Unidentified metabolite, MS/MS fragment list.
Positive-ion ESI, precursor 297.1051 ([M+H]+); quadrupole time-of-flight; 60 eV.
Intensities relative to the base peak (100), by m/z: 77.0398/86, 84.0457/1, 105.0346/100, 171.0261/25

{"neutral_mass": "296.0972", "formula": "C14H14F2N2O3", "groups": "alcohol; tertiary amine; nitrile; benzene ring; pyrrolidine", "smiles": "N#CCC1(O)CCN(Cc2cccc3c2OC(F)(F)O3)C1"}
